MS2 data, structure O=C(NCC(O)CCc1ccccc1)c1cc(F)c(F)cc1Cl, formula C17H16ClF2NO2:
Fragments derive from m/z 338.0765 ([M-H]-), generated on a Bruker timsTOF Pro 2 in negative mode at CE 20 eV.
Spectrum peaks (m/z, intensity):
BEGIN PEAKS
190.088 100
338.077 54
146.982 12
145.066 3
END PEAKS
Ion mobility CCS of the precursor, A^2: 188.5
